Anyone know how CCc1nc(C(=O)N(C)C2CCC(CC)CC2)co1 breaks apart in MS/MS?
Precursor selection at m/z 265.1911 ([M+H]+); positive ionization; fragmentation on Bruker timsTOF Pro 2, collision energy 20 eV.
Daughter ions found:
strong (>30%): 155.082 [C7H11N2O2+]
medium (5-30%): 124.040 [C6H6NO2+] 137.072 [C7H9N2O+] 265.192 [C15H25N2O2+]
CCS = 164.7
